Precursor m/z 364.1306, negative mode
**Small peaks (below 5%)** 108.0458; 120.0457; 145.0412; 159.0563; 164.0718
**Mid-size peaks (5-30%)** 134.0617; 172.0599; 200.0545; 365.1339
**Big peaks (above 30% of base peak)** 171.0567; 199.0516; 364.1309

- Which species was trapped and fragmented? [M-H]-
- Formulas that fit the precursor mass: C20H19N3O4 (+0.9 ppm), C17H23ClF3NO2 (+2.6 ppm), C8H19F4N9OS (+2.6 ppm), C13H24FN5O2S2 (+6.4 ppm), C17H23N3O4S (-8.4 ppm); 88 CHNOPSFCl formulas within 10 ppm
- what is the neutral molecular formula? C20H19N3O4
- Which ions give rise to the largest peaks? 199.0516 C11H7N2O2-, 171.0567 C10H7N2O-, 134.0617 C8H8NO-, 108.0458 C6H6NO-
- Rings/DBs: 13
- Structure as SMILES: O=C(CCc1nc2ccccc2c(=O)[nH]1)Nc1ccc2c(c1)OCCCO2
- Which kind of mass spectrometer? Bruker timsTOF Pro 2
- Which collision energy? 20/40/60 eV combined
- CCS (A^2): 192.1
